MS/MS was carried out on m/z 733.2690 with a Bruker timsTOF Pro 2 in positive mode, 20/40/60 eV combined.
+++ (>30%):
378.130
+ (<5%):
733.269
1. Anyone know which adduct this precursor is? [2M+Na]+
2. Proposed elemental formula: C18H20F3NO3
3. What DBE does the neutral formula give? 8
